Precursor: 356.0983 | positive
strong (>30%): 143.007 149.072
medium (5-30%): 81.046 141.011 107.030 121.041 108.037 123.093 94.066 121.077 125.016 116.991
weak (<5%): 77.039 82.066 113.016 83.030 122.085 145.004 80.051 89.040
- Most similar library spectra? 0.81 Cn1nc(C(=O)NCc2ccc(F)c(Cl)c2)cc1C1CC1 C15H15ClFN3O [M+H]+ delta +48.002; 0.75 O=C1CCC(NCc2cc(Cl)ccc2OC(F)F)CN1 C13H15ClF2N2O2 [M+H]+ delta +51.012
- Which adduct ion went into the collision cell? [M+H]+
- So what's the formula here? C16H16ClF2N3O2
- What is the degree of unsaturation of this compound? 9
- Putative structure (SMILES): O=C(NCc1cc(Cl)ccc1OC(F)F)c1cnn2c1CCCC2
- Which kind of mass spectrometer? Bruker timsTOF Pro 2
- Which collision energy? 60 eV
- Collision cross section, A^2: 184.1
